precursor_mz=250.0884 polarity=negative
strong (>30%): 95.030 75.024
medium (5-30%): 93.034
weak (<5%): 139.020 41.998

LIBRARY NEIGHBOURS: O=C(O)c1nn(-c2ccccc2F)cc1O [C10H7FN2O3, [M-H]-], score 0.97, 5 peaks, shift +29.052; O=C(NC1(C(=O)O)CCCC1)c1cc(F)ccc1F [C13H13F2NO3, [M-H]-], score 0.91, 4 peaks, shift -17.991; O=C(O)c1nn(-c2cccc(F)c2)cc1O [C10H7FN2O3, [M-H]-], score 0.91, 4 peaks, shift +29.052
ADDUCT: [M-H]-
NEUTRAL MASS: 251.0958
CANDIDATE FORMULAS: C10H19Cl2N3 (+0.3 ppm), C13H14FNO3 (-0.4 ppm), C11H16F3NS (+0.5 ppm), C16H13NO2 (+4.2 ppm), C10H15F2NO4 (-4.9 ppm); 10 CHNOPSFCl formulas within 5 ppm
FORMULA: C13H14FNO3
FRAGMENTS: 95.030 C6H4F-; 93.034 C6H5O-; 75.024 C6H3-
GROUPS: carboxylic acid, amide, benzene ring, piperidine, aryl fluoride
SMILES: O=C(O)C1CCCN(C(=O)c2ccccc2F)C1
INSTRUMENT: Orbitrap ID-X
COLLISION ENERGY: NCE 60%
